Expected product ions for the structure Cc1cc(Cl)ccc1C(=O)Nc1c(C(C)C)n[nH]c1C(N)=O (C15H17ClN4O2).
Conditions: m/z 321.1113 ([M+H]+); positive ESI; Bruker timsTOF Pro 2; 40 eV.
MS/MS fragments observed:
**strong, over 30%** 153.011 [C8H6ClO+], 178.062 [C8H8N3O2+], 125.016 [C7H6Cl+]
**weak, up to 5%** 286.074 [C15H13ClN3O+], 89.039 [C7H5+]
CCS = 175.3
